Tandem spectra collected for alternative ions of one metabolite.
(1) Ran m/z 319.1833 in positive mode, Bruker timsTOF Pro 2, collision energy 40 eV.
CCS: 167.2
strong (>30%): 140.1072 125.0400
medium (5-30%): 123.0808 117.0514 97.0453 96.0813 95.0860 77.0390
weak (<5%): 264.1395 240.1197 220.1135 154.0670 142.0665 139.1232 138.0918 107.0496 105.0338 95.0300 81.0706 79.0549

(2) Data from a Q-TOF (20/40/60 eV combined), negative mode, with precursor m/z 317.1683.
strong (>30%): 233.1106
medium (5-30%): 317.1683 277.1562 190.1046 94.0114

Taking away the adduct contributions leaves 318.1760 from 319.1833 as [M+H]+; 318.1756 from 317.1683 as [M-H]-.
From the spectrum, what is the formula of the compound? C15H24F2N2O3
Exercise: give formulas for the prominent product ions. from the [M+H]+ precursor, 140.1072 C8H14NO+, 125.0400 C7H6FO+, 97.0453 C6H6F+, 96.0813 C6H10N+, 77.0390 C6H5+
What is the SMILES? NC(=O)CC1CCCN(C(=O)C(F)(F)C2(O)CCCC2)CC1
